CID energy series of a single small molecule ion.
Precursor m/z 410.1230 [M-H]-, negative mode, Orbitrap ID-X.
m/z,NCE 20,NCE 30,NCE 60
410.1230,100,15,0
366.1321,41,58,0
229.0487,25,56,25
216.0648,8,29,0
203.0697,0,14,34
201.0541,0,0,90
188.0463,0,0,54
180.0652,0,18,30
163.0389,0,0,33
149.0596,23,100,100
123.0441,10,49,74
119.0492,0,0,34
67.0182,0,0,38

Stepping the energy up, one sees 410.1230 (C22H20NO7-) lose its lead to 149.0596 (C9H9O2-).
Empirical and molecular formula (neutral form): C22H21NO7. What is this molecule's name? EiM07-29502. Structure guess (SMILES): Cc1cc(O)c2c(C)c(CC(=O)NC(Cc3ccc(O)cc3)C(=O)O)c(=O)oc2c1.
